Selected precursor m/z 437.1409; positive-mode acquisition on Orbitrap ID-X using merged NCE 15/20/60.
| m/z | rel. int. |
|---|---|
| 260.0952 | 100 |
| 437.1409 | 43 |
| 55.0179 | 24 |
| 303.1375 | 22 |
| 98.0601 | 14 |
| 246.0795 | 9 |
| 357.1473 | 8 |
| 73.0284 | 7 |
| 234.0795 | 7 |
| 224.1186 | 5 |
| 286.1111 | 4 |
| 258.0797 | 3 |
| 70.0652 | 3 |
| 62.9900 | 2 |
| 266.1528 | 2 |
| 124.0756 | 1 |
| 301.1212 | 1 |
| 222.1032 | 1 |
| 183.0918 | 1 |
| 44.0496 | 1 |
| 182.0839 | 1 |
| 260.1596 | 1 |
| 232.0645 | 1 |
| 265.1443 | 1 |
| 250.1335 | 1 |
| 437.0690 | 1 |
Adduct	[M+H]+
Candidate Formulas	C20H25ClN4O3S (+0.1 ppm), C12H27Cl2FN8O2S (-0.6 ppm), C15H22F2N6O5S (-1.0 ppm), C14H25F4N4O3PS (+3.5 ppm), C17H25FN2O8S (+4.7 ppm); 129 CHNOPSFCl formulas within 5 ppm
Formula	C20H25ClN4O3S
Class	Organoheterocyclic compounds > Diazinanes > Piperazines
Smiles	O=S(C)(=O)CCC(=O)N1CCN(c2cc(-c3ncc(C)cc3C)c(Cl)cn2)CC1
